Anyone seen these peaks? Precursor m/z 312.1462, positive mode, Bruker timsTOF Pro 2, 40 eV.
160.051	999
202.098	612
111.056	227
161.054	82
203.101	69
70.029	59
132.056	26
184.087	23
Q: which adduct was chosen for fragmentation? [M+H]+
Theoretical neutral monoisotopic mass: 311.1382
Which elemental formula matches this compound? C16H17N5O2
Which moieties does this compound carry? amide, methoxy, benzene ring, imidazole, pyrimidine
In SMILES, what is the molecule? CCCn1c(NC(=O)c2cc(OC)ncn2)nc2ccccc21
